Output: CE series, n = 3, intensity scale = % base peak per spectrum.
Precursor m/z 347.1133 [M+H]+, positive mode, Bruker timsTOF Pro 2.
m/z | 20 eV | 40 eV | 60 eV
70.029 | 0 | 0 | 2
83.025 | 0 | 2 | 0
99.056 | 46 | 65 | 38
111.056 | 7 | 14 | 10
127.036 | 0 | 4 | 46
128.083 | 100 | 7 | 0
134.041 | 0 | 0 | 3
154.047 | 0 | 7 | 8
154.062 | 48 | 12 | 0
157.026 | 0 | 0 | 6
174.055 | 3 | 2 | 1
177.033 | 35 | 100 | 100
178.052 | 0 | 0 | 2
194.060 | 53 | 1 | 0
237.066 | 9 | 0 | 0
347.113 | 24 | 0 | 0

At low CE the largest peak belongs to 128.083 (C5H10N3O+); by high CE, 177.033 (C8H5F4+) is largest.
Q: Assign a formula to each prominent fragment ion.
177.033 C8H5F4+; 154.062 C6H8N3O2+; 128.083 C5H10N3O+; 99.056 C4H7N2O+
Q: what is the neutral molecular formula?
C14H14F4N4O2
Molecular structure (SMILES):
Cc1noc(CCNC(=O)NCc2ccc(F)cc2C(F)(F)F)n1
Identity:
1-{[4-fluoro-2-(trifluoromethyl)phenyl]methyl}-3-[2-(3-methyl-1,2,4-oxadiazol-5-yl)ethyl]urea
